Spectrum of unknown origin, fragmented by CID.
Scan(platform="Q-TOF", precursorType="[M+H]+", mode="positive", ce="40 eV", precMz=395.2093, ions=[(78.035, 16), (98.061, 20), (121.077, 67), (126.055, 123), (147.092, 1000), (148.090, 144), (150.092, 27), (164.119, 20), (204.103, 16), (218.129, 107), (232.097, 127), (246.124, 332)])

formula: C22H26N4O3
rdbe: 12
groups: amide; phenol; benzene ring; pyridine; piperazine
smiles: O=C(CCC(=O)N1CCCc2cccc(O)c21)N1CCN(c2ccccn2)CC1
